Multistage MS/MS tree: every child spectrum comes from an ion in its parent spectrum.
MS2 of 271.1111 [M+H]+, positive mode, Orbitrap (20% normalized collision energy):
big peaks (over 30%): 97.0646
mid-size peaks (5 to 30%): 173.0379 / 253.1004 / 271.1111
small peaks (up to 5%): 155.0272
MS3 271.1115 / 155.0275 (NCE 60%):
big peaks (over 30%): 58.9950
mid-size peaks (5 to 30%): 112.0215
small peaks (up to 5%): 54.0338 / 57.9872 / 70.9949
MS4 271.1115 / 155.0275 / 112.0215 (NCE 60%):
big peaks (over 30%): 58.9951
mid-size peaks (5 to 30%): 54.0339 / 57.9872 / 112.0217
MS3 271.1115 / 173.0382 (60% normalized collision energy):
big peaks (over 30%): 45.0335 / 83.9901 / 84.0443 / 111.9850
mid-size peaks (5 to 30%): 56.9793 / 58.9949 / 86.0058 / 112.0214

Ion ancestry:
C12H19N2O3S+, minus C6H12O2 gives C6H7N2OS+, minus CHNO gives C5H6NS+
C12H19N2O3S+, minus C6H10O gives C6H9N2O2S+
formula	C12H18N2O3S
smiles	CC(O)c1ncc(C(=O)NC2(C)CCOCC2)s1
